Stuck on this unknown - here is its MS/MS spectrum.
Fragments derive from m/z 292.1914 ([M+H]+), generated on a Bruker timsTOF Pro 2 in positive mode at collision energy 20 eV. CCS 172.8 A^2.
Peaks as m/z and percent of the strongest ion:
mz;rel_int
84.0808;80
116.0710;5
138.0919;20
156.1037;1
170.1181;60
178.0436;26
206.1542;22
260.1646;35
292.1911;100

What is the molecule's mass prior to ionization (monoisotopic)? 291.1834. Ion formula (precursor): C17H26NO3+. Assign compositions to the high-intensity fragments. 260.1646 C16H22NO2+; 206.1542 C13H20NO+; 170.1181 C9H16NO2+; 138.0919 C8H12NO+; 116.0710 C5H10NO2+; 84.0808 C5H10N+. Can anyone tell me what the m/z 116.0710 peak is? C5H10NO2+. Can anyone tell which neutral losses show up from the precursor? CH4O (methanol) to 260.1646. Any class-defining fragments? 84.0808 = tetrahydropyridinium (piperidine type). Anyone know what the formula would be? C17H25NO3. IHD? 6. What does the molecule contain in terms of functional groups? amide, methoxy, benzene ring, piperidine. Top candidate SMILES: C1CN(C(=O)CCOC)CCC1Oc1c(C)cccc1C.
